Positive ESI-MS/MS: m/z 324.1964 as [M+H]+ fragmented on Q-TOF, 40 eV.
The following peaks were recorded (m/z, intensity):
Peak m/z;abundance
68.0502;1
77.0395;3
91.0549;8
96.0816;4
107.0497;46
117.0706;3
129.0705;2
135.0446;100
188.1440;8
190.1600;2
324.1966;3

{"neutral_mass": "323.1885", "precursor_ion": "C21H26NO2+", "fragments": "188.1440 C13H18N+; 135.0446 C8H7O2+; 107.0497 C7H7O+; 96.0816 C6H10N+; 91.0549 C7H7+; 77.0395 C6H5+", "diagnostic_ions": "91.0549 = benzyl/tropylium; 77.0395 = phenyl", "formula": "C21H25NO2", "rdbe": "10", "groups": "carboxylic acid, tertiary amine, benzene ring, piperidine", "smiles": "CCC1CN(Cc2ccc(C(=O)O)cc2)CCC1c1ccccc1"}
